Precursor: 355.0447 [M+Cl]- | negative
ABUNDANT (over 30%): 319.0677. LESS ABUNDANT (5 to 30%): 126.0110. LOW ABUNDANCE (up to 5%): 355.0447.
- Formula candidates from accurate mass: C10H16ClF3N2O4 (+0.7 ppm), C11H20ClF2O4P (-0.9 ppm), C16H17ClN2OS (+0.9 ppm), C22H9FN2 (+1.0 ppm), C15H22Cl2OS (-4.8 ppm); 39 CHNOPSFCl formulas within 5 ppm
- Determine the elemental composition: C16H17ClN2OS
- List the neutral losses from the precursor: ClH (hydrogen chloride) to 319.0677
- Candidate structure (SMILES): COc1ccc(CCNC(=S)Nc2cccc(Cl)c2)cc1
- Name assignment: 1-(3-chlorophenyl)-3-[2-(4-methoxyphenyl)ethyl]thiourea
- Instrument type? Orbitrap ID-X
- Collision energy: merged NCE 15/20/60
